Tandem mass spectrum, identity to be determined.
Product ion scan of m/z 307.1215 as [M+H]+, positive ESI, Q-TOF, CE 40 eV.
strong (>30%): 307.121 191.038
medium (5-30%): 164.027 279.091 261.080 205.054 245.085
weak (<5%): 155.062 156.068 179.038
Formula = C16H19ClN2O2
Smiles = COCC1(O)CCN(c2ccnc3c(Cl)cccc23)CC1
